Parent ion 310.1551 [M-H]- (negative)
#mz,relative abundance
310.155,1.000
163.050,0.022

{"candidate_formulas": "C13H22ClN7 (-0.5 ppm), C8H19F2N9O2 (-1.9 ppm), C18H21N3O2 (-3.2 ppm), C12H26ClN3O4 (+3.8 ppm); 13 CHNOPSFCl formulas within 5 ppm", "formula": "C18H21N3O2", "smiles": "CN(CCCNc1cccc2c1NC(=O)CO2)c1ccccc1", "instrument": "Orbitrap ID-X", "collision_energy": "NCE 20%"}
